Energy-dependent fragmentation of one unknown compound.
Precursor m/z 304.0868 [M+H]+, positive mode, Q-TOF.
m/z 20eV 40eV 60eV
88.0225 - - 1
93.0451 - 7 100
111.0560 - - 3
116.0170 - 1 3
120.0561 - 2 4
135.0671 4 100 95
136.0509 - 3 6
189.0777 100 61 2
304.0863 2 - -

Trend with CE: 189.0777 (C9H9N4O+) dominant early, 93.0451 (C5H5N2+) dominant late.
{"formula": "C13H13N5O2S", "smiles": "Cc1cnc(-c2noc(CCn3c(C)csc3=O)n2)nc1"}
